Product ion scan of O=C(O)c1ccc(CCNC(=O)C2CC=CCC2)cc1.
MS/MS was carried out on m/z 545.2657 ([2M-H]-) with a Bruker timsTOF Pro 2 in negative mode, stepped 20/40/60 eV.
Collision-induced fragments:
strong (>30%): 272.129
medium (5-30%): 228.140
weak (<5%): 91.053
CCS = 231.7
